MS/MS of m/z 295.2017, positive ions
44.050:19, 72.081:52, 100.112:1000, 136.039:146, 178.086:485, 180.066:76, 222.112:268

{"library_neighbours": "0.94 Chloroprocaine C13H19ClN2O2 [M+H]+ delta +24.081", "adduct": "[M+H]+", "neutral_mass": "294.1943", "formula": "C16H26N2O3", "fragments": "222.112 C12H16NO3+, 180.066 C9H10NO3+, 178.086 C10H12NO2+, 136.039 C7H6NO2+, 100.112 C6H14N+, 72.081 C4H10N+", "class": "Benzene and substituted derivatives / Benzoic acids and derivatives", "name": "proparacaine", "smiles": "CCCOc1ccc(C(=O)OCCN(CC)CC)cc1N", "instrument": "Orbitrap ID-X", "collision_energy": "NCE 30"}
